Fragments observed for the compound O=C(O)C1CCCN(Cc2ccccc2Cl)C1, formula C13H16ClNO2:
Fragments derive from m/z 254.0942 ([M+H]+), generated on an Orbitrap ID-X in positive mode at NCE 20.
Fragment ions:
**>30%** 254.0937 [C13H17ClNO2+]
**5-30%** 125.0149 [C7H6Cl+] / 236.0830 [C13H15ClNO+]
**<5%** 128.0702 [C6H10NO2+] / 208.0884 [C12H15ClN+]
